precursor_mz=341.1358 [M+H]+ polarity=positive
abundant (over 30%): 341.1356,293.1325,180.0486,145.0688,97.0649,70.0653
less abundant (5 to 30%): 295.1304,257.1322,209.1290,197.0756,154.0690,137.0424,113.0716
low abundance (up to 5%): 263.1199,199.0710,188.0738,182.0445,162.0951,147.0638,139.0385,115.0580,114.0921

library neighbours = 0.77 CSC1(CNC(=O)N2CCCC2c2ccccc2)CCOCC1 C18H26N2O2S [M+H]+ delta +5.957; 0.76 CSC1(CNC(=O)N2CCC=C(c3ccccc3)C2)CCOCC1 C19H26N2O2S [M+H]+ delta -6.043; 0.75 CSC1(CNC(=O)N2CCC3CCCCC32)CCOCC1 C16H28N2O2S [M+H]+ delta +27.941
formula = C16H24N2O2S2
precursor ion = C16H25N2O2S2+
fragments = 293.1325 C15H21N2O2S+; 180.0486 C9H10NOS+; 145.0688 C7H13OS+; 97.0649 C6H9O+; 70.0653 C4H8N+
neutral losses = CH4S (methanethiol) to 293.1325
rdbe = 6
groups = urea; thioether; pyrrolidine; thiophene
smiles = CSC1(CNC(=O)N2CCCC2c2cccs2)CCOCC1
instrument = Bruker timsTOF Pro 2
collision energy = 20 eV
ccs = 173.8
